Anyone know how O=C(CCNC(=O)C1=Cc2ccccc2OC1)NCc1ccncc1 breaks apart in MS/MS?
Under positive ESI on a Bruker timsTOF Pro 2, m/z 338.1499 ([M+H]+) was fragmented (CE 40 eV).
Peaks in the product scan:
109.0763 | 0.02 C6H9N2+; 115.0547 | 0.40 C9H7+; 131.0495 | 0.14 C9H7O+; 159.0445 | 1.00 C10H7O2+
CCS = 169.6
